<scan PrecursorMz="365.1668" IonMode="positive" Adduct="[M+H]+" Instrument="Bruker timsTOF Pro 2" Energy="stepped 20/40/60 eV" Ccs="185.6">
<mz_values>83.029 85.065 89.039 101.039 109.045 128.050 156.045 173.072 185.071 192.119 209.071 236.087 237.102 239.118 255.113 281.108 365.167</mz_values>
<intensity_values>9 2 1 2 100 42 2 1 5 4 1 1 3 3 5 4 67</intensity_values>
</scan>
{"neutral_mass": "364.1587", "fragments": "255.113 C15H15N2O2+, 192.119 C12H15FN+, 185.071 C11H9N2O+, 128.050 C9H6N+, 109.045 C7H6F+", "formula": "C22H21FN2O2", "smiles": "O=C(c1ccc2ccccc2n1)N(Cc1cccc(F)c1)CC1CCCO1"}
